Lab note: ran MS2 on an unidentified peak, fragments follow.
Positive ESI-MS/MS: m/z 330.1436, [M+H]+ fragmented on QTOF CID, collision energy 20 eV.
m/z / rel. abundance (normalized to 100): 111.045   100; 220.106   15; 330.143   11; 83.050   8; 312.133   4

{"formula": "C15H18F3N3O2", "smiles": "OCc1ccc(CN2CCC(n3ccc(C(F)(F)F)n3)CC2)o1", "name": "[5-({4-[3-(trifluoromethyl)-1H-pyrazol-1-yl]piperidin-1-yl}methyl)furan-2-yl]methanol"}
